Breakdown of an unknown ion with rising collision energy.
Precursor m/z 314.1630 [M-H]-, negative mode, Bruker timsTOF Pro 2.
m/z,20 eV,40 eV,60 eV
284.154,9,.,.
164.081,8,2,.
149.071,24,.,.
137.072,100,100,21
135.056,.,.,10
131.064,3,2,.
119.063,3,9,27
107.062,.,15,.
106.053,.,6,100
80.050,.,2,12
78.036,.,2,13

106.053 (C6H6N2-) becomes the base peak at high energy, while 137.072 (C7H9N2O-) holds that role at low energy.
1. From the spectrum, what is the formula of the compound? C16H21N5O2
2. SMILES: CN(C)c1ccncc1C(=O)NCC1CCOC1c1cn[nH]c1
3. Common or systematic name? 4-(dimethylamino)-N-{[(2S,3R)-2-(1H-pyrazol-4-yl)oxolan-3-yl]methyl}pyridine-3-carboxamide
